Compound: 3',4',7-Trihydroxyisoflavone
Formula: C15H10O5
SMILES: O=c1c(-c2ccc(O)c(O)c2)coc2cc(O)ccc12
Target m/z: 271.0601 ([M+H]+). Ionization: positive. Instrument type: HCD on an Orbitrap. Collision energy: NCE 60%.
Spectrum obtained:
#Peak m/z;I(rel) [%];Ion
81.0332;13;C5H5O+
89.0383;32;
105.0332;19;
115.0540;14;
137.0232;100;
141.0697;76;
161.0233;11;C9H5O3+
169.0647;64;
187.0752;10;
197.0597;82;
200.0467;13;
201.0548;10;
215.0706;44;
225.0549;97;C14H9O3+
253.0498;26;C15H9O4+
271.0606;11;C15H11O5+
